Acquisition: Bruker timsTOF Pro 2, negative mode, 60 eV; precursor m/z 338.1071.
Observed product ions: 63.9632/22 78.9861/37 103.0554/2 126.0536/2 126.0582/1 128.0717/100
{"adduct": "[M-H]-", "neutral_mass": "339.1140", "precursor_ion": "C16H20NO5S-", "fragments": "128.0717 C6H10NO2-; 78.9861 CH3O2S-; 63.9632 O2S-", "formula": "C16H21NO5S", "rdbe": "7", "smiles": "CS(=O)(=O)C(Cc1ccccc1)C(=O)N1CCC(C(=O)O)CC1"}
